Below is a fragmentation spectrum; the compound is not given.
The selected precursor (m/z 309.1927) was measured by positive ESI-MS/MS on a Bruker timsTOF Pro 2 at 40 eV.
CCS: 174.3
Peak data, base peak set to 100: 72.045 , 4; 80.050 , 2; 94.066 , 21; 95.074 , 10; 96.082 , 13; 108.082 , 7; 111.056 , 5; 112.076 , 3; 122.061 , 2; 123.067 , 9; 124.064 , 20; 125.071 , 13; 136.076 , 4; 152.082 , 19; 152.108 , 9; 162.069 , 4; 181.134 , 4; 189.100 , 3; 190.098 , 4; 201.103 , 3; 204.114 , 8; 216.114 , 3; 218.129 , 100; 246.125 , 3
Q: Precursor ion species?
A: [M+H]+
Q: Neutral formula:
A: C15H24N4O3
Q: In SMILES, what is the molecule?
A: C1CCN(Cc2ccnc(OC)n2)CC1(O)CC(=O)N(C)C
